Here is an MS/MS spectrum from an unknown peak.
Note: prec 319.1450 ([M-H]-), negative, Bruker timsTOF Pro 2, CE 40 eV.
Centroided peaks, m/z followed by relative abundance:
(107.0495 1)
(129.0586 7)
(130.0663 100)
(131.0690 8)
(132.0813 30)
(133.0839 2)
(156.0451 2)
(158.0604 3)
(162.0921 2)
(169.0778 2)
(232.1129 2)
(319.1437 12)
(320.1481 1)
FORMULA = C20H20N2O2
SMILES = Cc1[nH]c2ccccc2c1C(=O)N1CCOC(c2ccccc2)C1
NAME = 2-methyl-3-(2-phenylmorpholine-4-carbonyl)-1H-indole
